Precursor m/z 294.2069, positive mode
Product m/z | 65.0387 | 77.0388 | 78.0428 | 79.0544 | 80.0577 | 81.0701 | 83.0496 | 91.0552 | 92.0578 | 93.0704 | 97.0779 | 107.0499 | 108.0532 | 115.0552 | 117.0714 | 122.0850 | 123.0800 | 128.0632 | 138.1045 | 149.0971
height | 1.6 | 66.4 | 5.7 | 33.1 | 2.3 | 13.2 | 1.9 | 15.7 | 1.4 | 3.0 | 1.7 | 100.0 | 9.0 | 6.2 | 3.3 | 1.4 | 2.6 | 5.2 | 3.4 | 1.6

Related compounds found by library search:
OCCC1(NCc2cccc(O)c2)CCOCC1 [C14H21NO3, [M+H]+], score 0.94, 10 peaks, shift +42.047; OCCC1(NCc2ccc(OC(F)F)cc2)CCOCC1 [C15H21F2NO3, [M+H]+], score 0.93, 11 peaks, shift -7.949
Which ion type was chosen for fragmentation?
[M+H]+
Monoisotopic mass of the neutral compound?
293.1991
Candidate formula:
C17H27NO3
Are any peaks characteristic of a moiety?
91.0552 = benzyl/tropylium; 77.0388 = phenyl
Which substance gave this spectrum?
2-[4-({[3-(propan-2-yloxy)phenyl]methyl}amino)oxan-4-yl]ethan-1-ol
Predicted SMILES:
C(C)(C)Oc1cccc(CNC2(CCO)CCOCC2)c1
MS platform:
Bruker timsTOF Pro 2
Which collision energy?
60 eV
CCS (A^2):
176.4
